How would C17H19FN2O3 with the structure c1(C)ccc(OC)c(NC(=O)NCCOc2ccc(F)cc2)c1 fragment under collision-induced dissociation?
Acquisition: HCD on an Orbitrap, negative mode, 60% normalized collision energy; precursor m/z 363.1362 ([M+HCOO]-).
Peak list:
>30% | 111.0245, 44.9977
5-30% | 121.0526, 61.9877
